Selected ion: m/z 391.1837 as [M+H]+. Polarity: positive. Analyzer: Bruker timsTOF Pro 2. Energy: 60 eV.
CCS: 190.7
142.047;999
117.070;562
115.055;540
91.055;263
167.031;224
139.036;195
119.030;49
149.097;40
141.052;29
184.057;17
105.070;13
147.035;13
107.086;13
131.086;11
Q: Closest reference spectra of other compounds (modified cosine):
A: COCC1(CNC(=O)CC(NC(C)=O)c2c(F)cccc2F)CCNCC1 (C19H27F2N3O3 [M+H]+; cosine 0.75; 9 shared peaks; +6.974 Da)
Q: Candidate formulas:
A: C21H24F2N2O3 (+2.4 ppm), C14H29F3N4OS2 (+7.5 ppm), C12H28ClFN6O5 (-7.6 ppm), C17H27FN2O7 (-9.8 ppm); 106 CHNOPSFCl formulas within 10 ppm
Q: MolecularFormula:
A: C21H24F2N2O3
Q: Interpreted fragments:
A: 167.031 C9H5F2O+, 142.047 C7H6F2N+, 139.036 C8H5F2+, 119.030 C8H4F+, 117.070 C9H9+, 115.055 C9H7+, 91.055 C7H7+
Q: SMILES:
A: COCC(C)(NC(=O)CC(NC(C)=O)c1c(F)cccc1F)c1ccccc1
